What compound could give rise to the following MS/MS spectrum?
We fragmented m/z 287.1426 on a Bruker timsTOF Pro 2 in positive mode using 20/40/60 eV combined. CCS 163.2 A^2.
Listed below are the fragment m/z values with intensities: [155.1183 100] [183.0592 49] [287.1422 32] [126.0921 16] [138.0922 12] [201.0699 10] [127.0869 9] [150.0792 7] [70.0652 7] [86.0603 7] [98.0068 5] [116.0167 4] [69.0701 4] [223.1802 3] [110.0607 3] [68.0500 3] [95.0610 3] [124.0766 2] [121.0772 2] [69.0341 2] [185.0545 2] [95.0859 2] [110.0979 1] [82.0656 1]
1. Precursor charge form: [M+H]+
2. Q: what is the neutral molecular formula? C13H22N2O3S
3. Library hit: 1'-cyclobutylmethanesulfonyl-[1,3'-bipyrrolidin]-2-one
4. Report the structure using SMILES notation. O=C1CCCN1C1CCN(S(=O)(=O)CC2CCC2)C1
